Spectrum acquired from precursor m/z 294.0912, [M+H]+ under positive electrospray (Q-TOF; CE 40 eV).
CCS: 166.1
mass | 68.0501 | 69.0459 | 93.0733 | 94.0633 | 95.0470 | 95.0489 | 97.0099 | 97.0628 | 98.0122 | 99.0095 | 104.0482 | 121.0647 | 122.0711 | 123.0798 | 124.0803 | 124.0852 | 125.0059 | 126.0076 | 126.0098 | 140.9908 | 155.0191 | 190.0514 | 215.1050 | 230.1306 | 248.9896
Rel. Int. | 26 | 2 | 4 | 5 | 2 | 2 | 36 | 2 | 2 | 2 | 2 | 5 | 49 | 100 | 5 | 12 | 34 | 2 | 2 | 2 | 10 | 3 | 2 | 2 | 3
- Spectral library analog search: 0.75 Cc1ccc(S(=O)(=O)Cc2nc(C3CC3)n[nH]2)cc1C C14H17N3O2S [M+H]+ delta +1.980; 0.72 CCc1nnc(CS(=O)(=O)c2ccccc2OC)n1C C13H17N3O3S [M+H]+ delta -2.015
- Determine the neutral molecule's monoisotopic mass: 293.0834
- Which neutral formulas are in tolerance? C11H9F2N7O (+0.9 ppm), C13H15N3O3S (+1.7 ppm), C7H18Cl2FN5O2 (+6.0 ppm), C13H15F4NS (-7.5 ppm); 43 CHNOPSFCl formulas within 10 ppm
- Empirical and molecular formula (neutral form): C13H15N3O3S
- Key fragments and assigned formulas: 125.0059 C6H5OS+; 122.0711 C6H8N3+; 97.0099 C5H5S+
- Identify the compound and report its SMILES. COc1ccccc1S(=O)(=O)Cc1nc(C2CC2)n[nH]1
